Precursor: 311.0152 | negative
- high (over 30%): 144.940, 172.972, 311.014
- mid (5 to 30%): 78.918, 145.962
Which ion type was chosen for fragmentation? [M-H]-
Which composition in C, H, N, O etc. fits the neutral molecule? C11H13BrN4O2
Product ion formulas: 172.972 C5H6BrN2-, 144.940 C3H2BrN2-, 78.918 Br-
Key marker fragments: 78.918 = bromide
Structural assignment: CCc1cnc(NC(=O)c2c(Br)cnn2CC)o1
MS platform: Bruker timsTOF Pro 2
CE: 20 eV
CCS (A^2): 175.5
